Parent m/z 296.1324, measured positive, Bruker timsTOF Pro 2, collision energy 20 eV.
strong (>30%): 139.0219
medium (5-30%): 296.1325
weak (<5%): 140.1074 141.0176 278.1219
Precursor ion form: [M+H]+
Determine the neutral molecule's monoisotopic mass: 295.1242
Major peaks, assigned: 139.0219 C7H7OS+
Assignment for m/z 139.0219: C7H7OS+
Formula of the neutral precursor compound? C15H21NO3S
Resolved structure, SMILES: CCc1ccsc1C(=O)N1CCCC(CCC(=O)O)C1
